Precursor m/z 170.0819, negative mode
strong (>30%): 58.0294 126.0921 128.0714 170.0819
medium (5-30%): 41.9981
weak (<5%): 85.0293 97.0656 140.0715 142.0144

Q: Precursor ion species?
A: [M-H]-
Q: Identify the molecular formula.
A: C8H13NO3
Q: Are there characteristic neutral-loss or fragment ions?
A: 41.9981 = cyanate
Q: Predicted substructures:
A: carboxylic acid; amide; pyrrolidine
Q: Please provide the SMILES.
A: CC(=O)N1CCC(C)(C(=O)O)C1
Q: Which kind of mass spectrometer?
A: Orbitrap ID-X, MSn scans merged into one pseudo-MS2
Q: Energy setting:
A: stepped or merged NCE 20/30/40/60
